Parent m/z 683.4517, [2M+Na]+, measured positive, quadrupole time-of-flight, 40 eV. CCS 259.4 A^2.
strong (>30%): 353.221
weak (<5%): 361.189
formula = C20H30N2O2
fragments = 353.221 C20H30N2NaO2+
